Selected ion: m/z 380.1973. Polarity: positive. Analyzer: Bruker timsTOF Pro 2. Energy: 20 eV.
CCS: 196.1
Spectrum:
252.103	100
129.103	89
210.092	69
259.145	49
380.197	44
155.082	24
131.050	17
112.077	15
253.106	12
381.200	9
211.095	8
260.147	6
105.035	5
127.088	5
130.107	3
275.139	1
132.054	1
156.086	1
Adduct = [M+H]+
Candidate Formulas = C22H25N3O3 (+1.1 ppm), C11H28ClF2N7O3 (-2.6 ppm), C19H35Cl2NS (+8.7 ppm); 58 CHNOPSFCl formulas within 10 ppm
Formula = C22H25N3O3
Precursor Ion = C22H26N3O3+
Fragments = 252.103 C16H14NO2+; 210.092 C14H12NO+; 129.103 C6H13N2O+
Diagnostic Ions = 105.035 = benzoyl
Name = 1-[3-phenyl-3-(phenylformamido)propanoyl]piperidine-4-carboxamide
Smiles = NC(=O)C1CCN(C(=O)CC(NC(=O)c2ccccc2)c2ccccc2)CC1
